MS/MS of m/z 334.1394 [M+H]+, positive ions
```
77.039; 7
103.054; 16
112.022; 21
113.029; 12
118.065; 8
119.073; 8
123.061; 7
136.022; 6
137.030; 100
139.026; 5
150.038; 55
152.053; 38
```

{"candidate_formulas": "C10H20N7O4P (+2.1 ppm), C22H17F2N (-2.3 ppm), C17H20FN3OS (+3.0 ppm), C11H20ClF4N5 (-6.6 ppm), C11H23Cl2F2N5 (+6.8 ppm); 54 CHNOPSFCl formulas within 10 ppm", "formula": "C17H20FN3OS", "diagnostic_ions": "77.039 = phenyl", "name": "3-[cyclopropyl(4-methyl-1,3-thiazol-2-yl)methyl]-1-[1-(4-fluorophenyl)ethyl]urea", "smiles": "Cc1csc(C(NC(=O)NC(C)c2ccc(F)cc2)C2CC2)n1", "instrument": "Bruker timsTOF Pro 2", "collision_energy": "60 eV", "ccs": "175.6"}
